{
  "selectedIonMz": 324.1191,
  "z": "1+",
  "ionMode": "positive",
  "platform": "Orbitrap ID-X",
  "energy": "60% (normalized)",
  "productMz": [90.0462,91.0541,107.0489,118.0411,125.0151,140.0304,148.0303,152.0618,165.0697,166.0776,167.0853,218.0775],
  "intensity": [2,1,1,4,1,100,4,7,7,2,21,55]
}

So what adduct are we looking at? [M+H]+
Write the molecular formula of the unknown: C20H15F2NO
Putative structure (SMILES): O=C(Nc1c(F)cccc1F)C(c1ccccc1)c1ccccc1
Identify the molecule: N-(2,6-difluorophenyl)-2,2-diphenylacetamide
